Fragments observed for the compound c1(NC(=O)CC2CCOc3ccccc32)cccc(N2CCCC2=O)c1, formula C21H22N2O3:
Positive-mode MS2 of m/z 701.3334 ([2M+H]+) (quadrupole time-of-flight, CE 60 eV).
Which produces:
strong (>30%): 177.1034 [C10H13N2O+]
medium (5-30%): 133.0657 [C9H9O+] 219.1138 [C12H15N2O2+]
weak (<5%): 105.0706 [C8H9+] 201.1035 [C12H13N2O+] 351.1720 [C21H23N2O3+]
Collision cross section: 251.7
